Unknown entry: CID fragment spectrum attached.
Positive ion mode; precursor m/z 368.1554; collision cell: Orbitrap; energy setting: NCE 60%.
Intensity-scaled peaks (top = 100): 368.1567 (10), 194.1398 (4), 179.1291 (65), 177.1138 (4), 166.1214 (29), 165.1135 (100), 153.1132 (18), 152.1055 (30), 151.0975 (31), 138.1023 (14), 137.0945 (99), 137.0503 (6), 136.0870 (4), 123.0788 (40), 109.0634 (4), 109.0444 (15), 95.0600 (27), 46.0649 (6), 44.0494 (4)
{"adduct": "[M+H]+", "formula": "C16H22FN5O2S", "smiles": "CN(C)c1cc(NCCNS(=O)(=O)c2cc(F)ccc2C)nc(C)n1"}
